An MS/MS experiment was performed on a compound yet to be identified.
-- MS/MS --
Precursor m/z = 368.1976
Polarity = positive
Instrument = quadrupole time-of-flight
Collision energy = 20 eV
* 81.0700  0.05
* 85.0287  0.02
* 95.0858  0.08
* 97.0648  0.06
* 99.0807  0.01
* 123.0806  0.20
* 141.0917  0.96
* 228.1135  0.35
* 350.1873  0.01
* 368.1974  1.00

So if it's [M+H]+, the molecule itself is 368.1976 - 1.0073 = 367.1903 Da.
Formula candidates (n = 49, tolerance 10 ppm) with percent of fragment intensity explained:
C14H25N9OS +0.1 ppm, 100%
C21H25N3O3 +2.0 ppm, 100%
C19H30NO4P -2.5 ppm, 100%
Equal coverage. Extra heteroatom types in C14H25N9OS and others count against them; C21H25N3O3 stands (+2.0 ppm, RDBE 11).
Fragment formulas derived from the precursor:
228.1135 C13H14N3O+, loss of C8H12O2
141.0917 C8H13O2+, loss of C13H13N3O
123.0806 C8H11O+, loss of C13H15N3O2
97.0648 C6H9O+, loss of C15H17N3O2
95.0858 C7H11+, loss of C14H15N3O3
81.0700 C6H9+, loss of C15H17N3O3
Here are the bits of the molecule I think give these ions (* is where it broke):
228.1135 *Nc1ccc(C(=O)NCc2ccncc2)cc1
141.0917 *C(=O)CCC1CCCCO1
97.0648 *CC1CCCCO1
Result: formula C21H25N3O3, SMILES O=C(CCC1CCCCO1)Nc1ccc(C(=O)NCc2ccncc2)cc1
